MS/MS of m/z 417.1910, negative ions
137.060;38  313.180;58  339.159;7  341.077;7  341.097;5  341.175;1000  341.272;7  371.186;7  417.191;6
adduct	[M+HCOO]-
formula	C22H28O5
smiles	CC1CC2C3CCC4=CC(=O)C=CC4(C)C3C(=O)CC2(C)C1(O)C(=O)CO
name	meprednisone
instrument	Orbitrap ID-X
collision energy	15% (normalized)
